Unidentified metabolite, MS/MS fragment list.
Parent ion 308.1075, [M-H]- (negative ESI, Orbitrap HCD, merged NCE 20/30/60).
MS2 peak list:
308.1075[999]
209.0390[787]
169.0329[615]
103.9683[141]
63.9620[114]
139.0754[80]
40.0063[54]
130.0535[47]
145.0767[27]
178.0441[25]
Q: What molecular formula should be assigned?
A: C14H19N3O3S
Q: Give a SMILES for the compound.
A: CCc1ccccc1S(=O)(=O)Nc1nnc(C(C)(C)C)o1
